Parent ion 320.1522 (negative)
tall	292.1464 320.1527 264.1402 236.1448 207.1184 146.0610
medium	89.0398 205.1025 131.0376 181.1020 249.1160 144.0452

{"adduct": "[M-H]-", "formula": "C18H19N5O", "smiles": "Cc1ccc(CN(C)C(=O)c2ccc(-c3nnn[nH]3)cc2)c(C)c1", "instrument": "Bruker timsTOF Pro 2", "collision_energy": "20/40/60 eV combined", "ccs": "190.8"}
